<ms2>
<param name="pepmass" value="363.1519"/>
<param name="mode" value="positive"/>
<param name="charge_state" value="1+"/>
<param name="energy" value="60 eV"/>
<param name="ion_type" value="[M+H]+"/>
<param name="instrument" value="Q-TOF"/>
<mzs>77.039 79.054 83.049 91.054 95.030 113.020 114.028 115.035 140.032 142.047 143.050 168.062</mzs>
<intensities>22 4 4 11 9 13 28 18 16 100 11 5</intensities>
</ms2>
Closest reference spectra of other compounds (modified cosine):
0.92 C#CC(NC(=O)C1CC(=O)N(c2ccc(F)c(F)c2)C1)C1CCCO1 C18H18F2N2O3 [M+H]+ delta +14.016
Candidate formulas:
C19H20F2N2O3 (+1.2 ppm), C9H27ClN8OS2 (+2.3 ppm), C10H25F2N6O2PS (-5.3 ppm), C27H19F (-6.8 ppm), C10H24ClFN6O5 (-9.5 ppm); 90 CHNOPSFCl formulas within 10 ppm
What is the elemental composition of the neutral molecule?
C19H20F2N2O3
Groups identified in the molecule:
amide; lactam; benzene ring; aryl fluoride; alkyne
Top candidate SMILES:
C#CC(NC(=O)C1CC(=O)N(c2ccc(F)c(F)c2)C1)C1CCOCC1
